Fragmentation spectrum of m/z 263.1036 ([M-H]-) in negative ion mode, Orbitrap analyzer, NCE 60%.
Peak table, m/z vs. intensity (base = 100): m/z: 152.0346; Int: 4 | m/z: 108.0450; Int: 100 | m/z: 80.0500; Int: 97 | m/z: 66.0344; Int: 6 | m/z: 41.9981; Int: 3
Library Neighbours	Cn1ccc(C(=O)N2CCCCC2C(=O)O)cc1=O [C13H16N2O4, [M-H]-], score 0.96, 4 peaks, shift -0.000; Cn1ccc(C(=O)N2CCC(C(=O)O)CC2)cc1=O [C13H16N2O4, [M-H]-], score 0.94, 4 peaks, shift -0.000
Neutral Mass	264.1110
Candidate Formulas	C13H16N2O4 (-0.5 ppm), C13H22ClFS (-2.3 ppm), C8H17ClN6O2 (+2.7 ppm), C8H16F4N2O3 (+4.4 ppm), C10H17FN2O5 (-4.8 ppm); 8 CHNOPSFCl formulas within 5 ppm
Formula	C13H16N2O4
Fragments	108.0450 C6H6NO-; 80.0500 C5H6N-; 66.0344 C4H4N-; 41.9981 CNO-
Diagnostic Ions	41.9981 = cyanate
Smiles	Cn1ccc(C(=O)N2CCCC(C(=O)O)C2)cc1=O
